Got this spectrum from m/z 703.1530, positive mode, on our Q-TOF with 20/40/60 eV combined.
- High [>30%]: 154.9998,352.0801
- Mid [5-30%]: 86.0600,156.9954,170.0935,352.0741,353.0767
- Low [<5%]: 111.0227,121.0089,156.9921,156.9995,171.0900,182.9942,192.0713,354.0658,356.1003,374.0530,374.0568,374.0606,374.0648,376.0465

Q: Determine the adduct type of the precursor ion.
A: [2M+H]+
Q: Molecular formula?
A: C15H17N3O3S2
Q: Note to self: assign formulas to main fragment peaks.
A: 170.0935 C7H12N3O2+, 86.0600 C4H8NO+
Q: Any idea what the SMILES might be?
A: Cc1noc(C2CC(O)CN2C(=O)C2SCCc3sccc32)n1
